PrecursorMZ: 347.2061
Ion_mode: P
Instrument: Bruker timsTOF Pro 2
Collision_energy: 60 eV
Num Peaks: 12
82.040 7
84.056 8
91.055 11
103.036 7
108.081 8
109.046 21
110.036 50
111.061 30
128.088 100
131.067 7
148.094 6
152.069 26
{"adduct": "[M+H]+", "formula": "C16H25F3N4O", "groups": "urea; pyrrolidine; pyrazole; trifluoromethyl", "smiles": "CC(C)CCn1ccc(NC(=O)N2CCC(C(F)(F)F)C2(C)C)n1"}
